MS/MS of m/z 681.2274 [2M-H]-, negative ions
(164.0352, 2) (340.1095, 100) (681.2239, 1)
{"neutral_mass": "341.1176", "formula": "C18H16FN3O3", "groups": "carboxylic acid, amide, benzene ring, imidazole, aryl fluoride", "smiles": "Cn1c(CCNC(=O)c2cccc(C(=O)O)c2)nc2c(F)cccc21", "instrument": "Bruker timsTOF Pro 2", "collision_energy": "20 eV", "ccs": "241.1"}
